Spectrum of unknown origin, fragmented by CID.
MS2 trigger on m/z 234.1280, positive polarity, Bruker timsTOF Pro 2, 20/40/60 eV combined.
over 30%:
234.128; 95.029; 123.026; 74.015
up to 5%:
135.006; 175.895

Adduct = [M+H-NH3]+
Formula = C14H19FN2O
Smiles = CC1CCCN(C(=O)c2ccc(F)cc2)C1CN
